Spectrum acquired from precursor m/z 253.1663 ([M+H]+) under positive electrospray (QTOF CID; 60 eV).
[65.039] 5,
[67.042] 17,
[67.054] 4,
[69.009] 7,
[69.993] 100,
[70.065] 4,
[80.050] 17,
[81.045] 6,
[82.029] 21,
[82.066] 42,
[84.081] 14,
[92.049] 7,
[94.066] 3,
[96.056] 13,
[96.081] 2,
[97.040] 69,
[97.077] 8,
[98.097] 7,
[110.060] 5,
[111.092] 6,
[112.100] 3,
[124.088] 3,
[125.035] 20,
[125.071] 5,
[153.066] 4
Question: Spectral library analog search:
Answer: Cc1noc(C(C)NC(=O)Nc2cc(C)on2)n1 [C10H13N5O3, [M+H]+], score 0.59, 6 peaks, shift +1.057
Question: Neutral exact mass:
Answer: 252.1586
Question: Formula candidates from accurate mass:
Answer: C12H20N4O2 (+1.6 ppm), C7H21ClN8 (+5.0 ppm), C10H25N2O3P (-5.0 ppm); 6 CHNOPSFCl formulas within 10 ppm
Question: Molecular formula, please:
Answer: C12H20N4O2
Question: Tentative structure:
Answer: CCc1nc(C(=O)N2CCCC(N(C)C)C2)no1
